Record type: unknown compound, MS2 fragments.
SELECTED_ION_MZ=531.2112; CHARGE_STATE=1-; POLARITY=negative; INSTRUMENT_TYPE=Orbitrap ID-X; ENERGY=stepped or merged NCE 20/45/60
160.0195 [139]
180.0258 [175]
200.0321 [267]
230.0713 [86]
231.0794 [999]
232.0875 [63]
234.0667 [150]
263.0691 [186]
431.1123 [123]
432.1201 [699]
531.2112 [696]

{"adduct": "[M-H]-", "formula": "C29H27F3N6O", "class": "Benzenoids > Benzene and substituted derivatives > Anilides", "groups": "amide, tertiary amine, benzene ring, piperazine, imidazole, trifluoromethyl, alkyne", "name": "Ponatinib", "smiles": "Cc1ccc(C(=O)Nc2ccc(CN3CCN(C)CC3)c(C(F)(F)F)c2)cc1C#Cc1cnc2cccnn12"}
